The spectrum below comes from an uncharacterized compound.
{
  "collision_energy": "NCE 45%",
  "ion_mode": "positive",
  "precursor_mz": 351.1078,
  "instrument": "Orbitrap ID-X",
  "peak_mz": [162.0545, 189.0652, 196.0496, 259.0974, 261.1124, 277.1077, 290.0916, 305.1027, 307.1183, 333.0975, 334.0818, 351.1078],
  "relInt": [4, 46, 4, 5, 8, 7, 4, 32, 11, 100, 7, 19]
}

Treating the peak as [M+H]+ leaves a neutral of 351.1078 - 1.0073 = 350.1005 Da.
52 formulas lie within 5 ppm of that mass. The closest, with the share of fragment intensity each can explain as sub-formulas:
C13H15ClN8O2 -0.4 ppm, 91%
C14H18F3N2O3P -0.5 ppm, 94%
C10H18N6O6S -0.9 ppm, 80%
C9H24FN4O3PS2 -1.8 ppm, 95%
C18H14N4O4 -2.8 ppm, 100%
We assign C18H14N4O4, which fits the MS/MS peaks best (-2.8 ppm; RDBE = 14).
Consistent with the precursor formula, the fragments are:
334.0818 C18H12N3O4+, loss of ammonia (H3N)
333.0975 C18H13N4O3+, loss of water (H2O)
307.1183 C17H15N4O2+, loss of carbon dioxide (CO2)
305.1027 C17H13N4O2+, loss of formic acid (or H2O + CO) (CH2O2)
290.0916 C17H12N3O2+, loss of CH3NO2
277.1077 C16H13N4O+, loss of C2H2O3
261.1124 C16H13N4+, loss of C2H2O4
259.0974 C16H11N4+, loss of C2H4O4
196.0496 C11H6N3O+, loss of C7H9NO3
Spectrum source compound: O=C(O)c1ccc(Nc2nccc(Nc3cccc(C(=O)O)c3)n2)cc1, C18H14N4O4.
